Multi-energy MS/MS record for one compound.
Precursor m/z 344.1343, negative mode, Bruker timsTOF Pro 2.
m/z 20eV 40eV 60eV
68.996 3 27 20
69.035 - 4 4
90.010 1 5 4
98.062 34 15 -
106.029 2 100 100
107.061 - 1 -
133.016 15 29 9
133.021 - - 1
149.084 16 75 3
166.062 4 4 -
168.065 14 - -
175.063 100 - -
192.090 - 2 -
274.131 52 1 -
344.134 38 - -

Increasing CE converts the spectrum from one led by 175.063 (C8H7N4O-) to one led by 106.029 (C6H4NO-).
- Adduct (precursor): [M-H]-
- Determine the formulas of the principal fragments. 274.131 C13H16N5O2-, 175.063 C8H7N4O-, 168.065 C6H9F3NO-, 149.084 C7H9N4-, 133.016 C5HN4O-, 106.029 C6H4NO-, 98.062 C5H8NO-, 68.996 CF3-
- Give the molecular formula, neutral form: C14H18F3N5O2
- Deduced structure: FC(F)(F)C1(O)CCN(C(=O)Nc2nn(C(C)C)cc2C#N)CC1
- Which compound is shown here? N-[4-cyano-1-(propan-2-yl)-1H-pyrazol-3-yl]-4-hydroxy-4-(trifluoromethyl)piperidine-1-carboxamide
